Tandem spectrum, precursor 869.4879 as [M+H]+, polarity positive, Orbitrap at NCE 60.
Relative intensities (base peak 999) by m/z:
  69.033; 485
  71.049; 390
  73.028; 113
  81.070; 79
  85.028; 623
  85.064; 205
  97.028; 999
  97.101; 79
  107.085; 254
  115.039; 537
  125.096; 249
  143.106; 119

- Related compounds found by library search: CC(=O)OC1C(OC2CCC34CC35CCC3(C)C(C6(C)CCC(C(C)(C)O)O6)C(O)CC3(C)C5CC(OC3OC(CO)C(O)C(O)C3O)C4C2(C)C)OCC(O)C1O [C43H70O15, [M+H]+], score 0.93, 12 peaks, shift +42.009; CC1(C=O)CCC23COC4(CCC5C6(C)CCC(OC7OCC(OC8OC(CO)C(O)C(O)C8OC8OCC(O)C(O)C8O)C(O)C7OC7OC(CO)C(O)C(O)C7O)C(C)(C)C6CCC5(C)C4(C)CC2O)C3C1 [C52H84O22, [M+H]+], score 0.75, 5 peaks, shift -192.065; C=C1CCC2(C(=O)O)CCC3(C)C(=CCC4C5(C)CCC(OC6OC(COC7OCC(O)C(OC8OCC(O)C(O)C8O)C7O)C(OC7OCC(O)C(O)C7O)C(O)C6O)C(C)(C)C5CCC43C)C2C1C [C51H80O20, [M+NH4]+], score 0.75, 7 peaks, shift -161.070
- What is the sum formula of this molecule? C45H72O16
- Formula, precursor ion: C45H73O16+
- Product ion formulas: 115.039 C5H7O3+; 97.028 C5H5O2+; 85.028 C4H5O2+; 71.049 C4H7O+; 69.033 C4H5O+
- If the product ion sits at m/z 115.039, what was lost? C40H66O13
- Canonical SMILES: CC(=O)OC1C(O)COC(OC2CCC34CC35CCC3(C)C(C6(C)CCC(C(C)(C)O)O6)C(O)CC3(C)C5CC(OC3OC(CO)C(O)C(O)C3O)C4C2(C)C)C1OC(C)=O
- Name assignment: Astragaloside I
- Family-level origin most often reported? Fabaceae
